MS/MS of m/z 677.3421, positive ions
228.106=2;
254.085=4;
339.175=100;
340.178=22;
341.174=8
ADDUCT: [2M+H]+
FORMULA: C17H26N2O3S
SMILES: Cc1cc(C(=O)NC2CCCC2)ccc1NCCCS(C)(=O)=O
INSTRUMENT: Bruker timsTOF Pro 2
COLLISION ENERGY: 40 eV
CCS: 254.8
